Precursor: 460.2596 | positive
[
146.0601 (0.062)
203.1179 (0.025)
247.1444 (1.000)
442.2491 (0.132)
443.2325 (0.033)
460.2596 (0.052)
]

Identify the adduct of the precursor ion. [M+H]+. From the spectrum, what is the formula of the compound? C28H33N3O3. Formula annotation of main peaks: 443.2325 C28H31N2O3+, 442.2491 C28H32N3O2+, 247.1444 C14H19N2O2+, 146.0601 C9H8NO+. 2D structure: c1(COC)ccc(-c2ccc(N(CC(N)C(C)OC)C(=O)C3CC3c3ccccn3)cc2)cc1. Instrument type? Orbitrap ID-X. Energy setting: NCE 20.
